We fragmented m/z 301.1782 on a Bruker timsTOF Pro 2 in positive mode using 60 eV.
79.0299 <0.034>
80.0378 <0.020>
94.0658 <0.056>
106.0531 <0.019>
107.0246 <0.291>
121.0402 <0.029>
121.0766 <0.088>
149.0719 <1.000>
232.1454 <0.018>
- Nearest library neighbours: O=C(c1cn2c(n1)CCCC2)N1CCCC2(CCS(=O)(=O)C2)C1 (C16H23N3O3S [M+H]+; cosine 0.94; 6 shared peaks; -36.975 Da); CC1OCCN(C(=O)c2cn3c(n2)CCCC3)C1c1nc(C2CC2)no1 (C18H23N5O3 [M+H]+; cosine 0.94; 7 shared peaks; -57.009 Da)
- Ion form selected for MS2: [M+H]+
- Neutral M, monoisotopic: 300.1699
- Candidate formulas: C14H24F4O2 (-1.1 ppm), C13H25N4O2P (-2.0 ppm), C15H20N6O (+3.5 ppm), C17H26F2S (-4.7 ppm); 21 CHNOPSFCl formulas within 10 ppm
- Formula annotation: C15H20N6O
- Precursor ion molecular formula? C15H21N6O+
- What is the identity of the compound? 1-{[(2S)-1-{5H,6H,7H,8H-imidazo[1,2-a]pyridine-2-carbonyl}pyrrolidin-2-yl]methyl}-1H-1,2,3-triazole
- Which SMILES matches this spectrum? O=C(c1cn2c(n1)CCCC2)N1CCCC1Cn1ccnn1
